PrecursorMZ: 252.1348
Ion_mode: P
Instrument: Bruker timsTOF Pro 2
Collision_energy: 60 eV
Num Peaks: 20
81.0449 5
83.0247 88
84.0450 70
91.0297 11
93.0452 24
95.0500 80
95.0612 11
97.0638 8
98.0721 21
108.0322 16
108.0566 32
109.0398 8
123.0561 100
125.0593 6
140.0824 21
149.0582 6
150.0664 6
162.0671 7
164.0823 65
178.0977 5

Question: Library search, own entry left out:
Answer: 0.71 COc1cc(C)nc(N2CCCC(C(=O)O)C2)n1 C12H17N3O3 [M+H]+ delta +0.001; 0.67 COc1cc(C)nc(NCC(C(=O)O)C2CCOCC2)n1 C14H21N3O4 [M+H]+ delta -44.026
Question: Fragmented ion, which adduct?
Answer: [M+H]+
Question: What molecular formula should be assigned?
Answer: C12H17N3O3
Question: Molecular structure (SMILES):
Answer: COc1cc(C)nc(NC2CCCC2C(=O)O)n1
